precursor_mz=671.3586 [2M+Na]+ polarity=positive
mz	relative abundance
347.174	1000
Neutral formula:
C20H24N2O2
Instrument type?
Bruker timsTOF Pro 2
CE:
60 eV
CCS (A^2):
245.2
